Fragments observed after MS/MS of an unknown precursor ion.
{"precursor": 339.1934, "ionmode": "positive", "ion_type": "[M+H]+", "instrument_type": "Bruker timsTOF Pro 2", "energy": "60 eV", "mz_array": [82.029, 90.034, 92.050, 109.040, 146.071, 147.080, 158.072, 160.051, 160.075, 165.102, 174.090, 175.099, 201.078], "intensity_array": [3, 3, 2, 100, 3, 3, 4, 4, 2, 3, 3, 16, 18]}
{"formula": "C18H22N6O", "smiles": "Cc1c(C(=O)Nc2cccc(-c3nncn3C)c2)cnn1CC(C)C"}
